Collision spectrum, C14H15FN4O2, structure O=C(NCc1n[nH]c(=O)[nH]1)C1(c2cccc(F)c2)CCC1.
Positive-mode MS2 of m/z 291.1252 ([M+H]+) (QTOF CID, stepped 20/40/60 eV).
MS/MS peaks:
149.077:100 109.046:64 121.046:15 291.126:10 134.053:8 101.039:7 129.070:7 147.061:6 133.046:4 98.036:4 83.030:4 273.115:3
Ion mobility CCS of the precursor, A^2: 170.7
